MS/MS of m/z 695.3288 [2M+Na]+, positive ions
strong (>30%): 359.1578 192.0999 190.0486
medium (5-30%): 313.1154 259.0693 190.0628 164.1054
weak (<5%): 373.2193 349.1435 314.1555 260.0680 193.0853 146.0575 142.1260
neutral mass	336.1685
formula	C17H24N2O5
precursor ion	C34H48N4NaO10+
groups	carboxylic acid; amide
smiles	C1(C)(C)C(OCC)CC1(NC(=O)c1oc(C2CC2)nc1C)C(=O)O
instrument	Bruker timsTOF Pro 2
collision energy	60 eV
ccs	275.3
